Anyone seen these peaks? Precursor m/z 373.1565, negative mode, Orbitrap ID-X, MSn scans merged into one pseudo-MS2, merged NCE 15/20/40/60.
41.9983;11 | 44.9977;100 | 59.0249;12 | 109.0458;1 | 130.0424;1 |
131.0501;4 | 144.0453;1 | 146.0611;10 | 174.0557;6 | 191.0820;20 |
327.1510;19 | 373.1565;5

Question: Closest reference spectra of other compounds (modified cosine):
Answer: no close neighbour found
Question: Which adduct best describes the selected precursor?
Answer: [M+HCOO]-
Question: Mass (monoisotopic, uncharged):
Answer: 328.1587
Question: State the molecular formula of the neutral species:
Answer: C19H21FN2O2
Question: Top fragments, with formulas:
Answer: 327.1510 C19H20FN2O2-, 191.0820 C10H11N2O2-, 59.0249 CH3N2O-
Question: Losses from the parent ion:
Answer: CH2O2 (formic acid from the adduct) to 327.1510
Question: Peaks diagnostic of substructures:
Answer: 41.9983 = cyanate
Question: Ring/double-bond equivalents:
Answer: 10
Question: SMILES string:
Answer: CC(Cc1ccccc1F)NC(=O)NC1Cc2ccccc2C1O
